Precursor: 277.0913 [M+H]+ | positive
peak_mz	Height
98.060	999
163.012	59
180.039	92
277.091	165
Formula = C10H11F3N4O2
Fragments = 180.039 C5H5F3N3O+, 163.012 C5H2F3N2O+, 98.060 C5H8NO+
Rdbe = 6
Smiles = CN1CC(NC(=O)c2nc[nH]c2C(F)(F)F)CC1=O
Instrument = Bruker timsTOF Pro 2
Collision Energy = 20 eV
Ccs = 156.2
